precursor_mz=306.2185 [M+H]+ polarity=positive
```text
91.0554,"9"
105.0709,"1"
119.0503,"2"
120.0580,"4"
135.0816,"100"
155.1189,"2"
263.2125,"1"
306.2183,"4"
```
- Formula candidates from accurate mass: C10H27N9S (+0.7 ppm), C17H27N3O2 (+2.9 ppm), C12H28ClN7 (+5.7 ppm), C12H25F2N7 (-8.9 ppm); 9 CHNOPSFCl formulas within 10 ppm
- Neutral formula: C17H27N3O2
- Report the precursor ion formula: C17H28N3O2+
- Which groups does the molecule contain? methoxy; tertiary amine; urea; benzene ring; pyrrolidine
- Proposed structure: COc1ccc(CNC(=O)N2CCC(CN(C)C)C2)cc1C
- MS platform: Bruker timsTOF Pro 2
- Collision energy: 20/40/60 eV combined
- CCS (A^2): 171.3
